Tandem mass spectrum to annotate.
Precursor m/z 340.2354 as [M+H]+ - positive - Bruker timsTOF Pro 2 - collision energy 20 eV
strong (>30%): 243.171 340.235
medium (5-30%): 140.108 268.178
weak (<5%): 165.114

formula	C16H29N5O3
groups	amide, tertiary amine, morpholine
smiles	c1nc(CN2CC(COCC(=O)N(C)C)OC(C)(C)C2)n(CC)n1
name	2-({4-[(1-ethyl-1H-1,2,4-triazol-5-yl)methyl]-6,6-dimethylmorpholin-2-yl}methoxy)-N,N-dimethylacetamide
